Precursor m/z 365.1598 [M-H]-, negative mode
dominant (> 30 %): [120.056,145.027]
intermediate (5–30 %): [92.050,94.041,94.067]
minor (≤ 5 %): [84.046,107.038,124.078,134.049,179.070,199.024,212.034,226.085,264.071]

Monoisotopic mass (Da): 366.1667. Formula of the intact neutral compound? C18H21F3N4O. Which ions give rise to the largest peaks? 145.027 C7H4F3-, 120.056 C6H6N3-, 94.067 C6H8N-, 94.041 C4H4N3-, 92.050 C6H6N-. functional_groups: amide, benzene ring, trifluoromethyl. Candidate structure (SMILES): CCCC(NC(=O)C1CCc2[nH]nnc2C1)c1cccc(C(F)(F)F)c1. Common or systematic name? N-{1-[3-(trifluoromethyl)phenyl]butyl}-4,5,6,7-tetrahydro-1H-1,2,3-benzotriazole-5-carboxamide. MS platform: Bruker timsTOF Pro 2. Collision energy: 60 eV. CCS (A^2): 186.0.
